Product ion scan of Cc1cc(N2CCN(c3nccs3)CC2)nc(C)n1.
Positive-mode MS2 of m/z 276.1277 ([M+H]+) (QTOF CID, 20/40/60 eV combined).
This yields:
ms2 = [(276.129,100),(176.119,4),(153.048,28),(150.103,38),(138.025,2),(127.033,5),(123.092,6),(122.084,4),(111.002,6),(109.077,8),(107.061,3),(100.022,4),(83.061,3)]
Collision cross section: 166.8
